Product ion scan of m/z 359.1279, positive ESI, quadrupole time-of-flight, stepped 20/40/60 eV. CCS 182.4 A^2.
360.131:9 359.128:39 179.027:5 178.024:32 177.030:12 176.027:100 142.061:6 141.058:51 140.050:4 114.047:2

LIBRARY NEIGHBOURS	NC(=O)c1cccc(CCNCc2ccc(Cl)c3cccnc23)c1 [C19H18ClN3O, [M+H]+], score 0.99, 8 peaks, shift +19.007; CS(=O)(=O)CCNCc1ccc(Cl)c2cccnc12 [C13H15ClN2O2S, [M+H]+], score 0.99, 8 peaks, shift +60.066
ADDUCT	[M+H]+
NEUTRAL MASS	358.1197
CANDIDATE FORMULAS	C21H20F2OS (+0.9 ppm), C9H21ClFN8O2P (+2.4 ppm), C18H19ClN4O2 (+2.7 ppm), C14H25Cl2FN2O3 (-5.6 ppm), C15H23ClN4O2S (-6.7 ppm); 95 CHNOPSFCl formulas within 10 ppm
FORMULA	C18H19ClN4O2
FRAGMENTS	176.027 C10H7ClN+, 141.058 C10H7N+, 140.050 C10H6N+
GROUPS	imide, tertiary amine, urea, benzene ring, pyridine, piperazine, aryl chloride
SMILES	CCN1C(=O)C2CN(Cc3c(Cl)ccc4cccnc34)CCN2C1=O
